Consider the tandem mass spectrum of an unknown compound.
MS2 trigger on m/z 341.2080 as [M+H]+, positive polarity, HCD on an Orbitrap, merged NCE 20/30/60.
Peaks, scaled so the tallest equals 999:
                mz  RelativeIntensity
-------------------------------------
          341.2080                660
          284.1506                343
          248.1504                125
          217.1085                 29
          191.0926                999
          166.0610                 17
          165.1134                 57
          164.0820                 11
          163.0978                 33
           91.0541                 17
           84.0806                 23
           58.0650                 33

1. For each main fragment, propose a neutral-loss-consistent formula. 284.1506 C15H18N5O+; 248.1504 C12H18N5O+; 191.0926 C9H11N4O+; 165.1134 C8H13N4+; 163.0978 C8H11N4+
2. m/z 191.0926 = C9H11N4O+
3. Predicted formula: C18H24N6O
4. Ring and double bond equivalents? 10
5. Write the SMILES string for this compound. Cc1nc(N2CCN(C)CC2)nc(C)c1NC(=O)Nc1ccccc1
